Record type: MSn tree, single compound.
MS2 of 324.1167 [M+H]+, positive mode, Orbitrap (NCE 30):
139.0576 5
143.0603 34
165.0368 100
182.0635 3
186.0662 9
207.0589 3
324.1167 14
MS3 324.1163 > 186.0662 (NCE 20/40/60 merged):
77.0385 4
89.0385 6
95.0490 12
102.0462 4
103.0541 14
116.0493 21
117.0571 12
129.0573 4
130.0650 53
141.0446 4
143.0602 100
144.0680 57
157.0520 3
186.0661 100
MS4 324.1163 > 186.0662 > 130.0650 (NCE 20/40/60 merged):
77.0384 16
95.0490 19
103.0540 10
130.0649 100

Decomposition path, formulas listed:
C18H18N3OS+ -(C8H10S)-> C10H8N3O+ -(CN2O)-> C9H8N+
Q: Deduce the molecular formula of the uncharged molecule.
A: C18H17N3OS
Q: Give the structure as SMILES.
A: O=C(NN=Cc1c[nH]c2ccccc12)c1csc2c1CCCC2
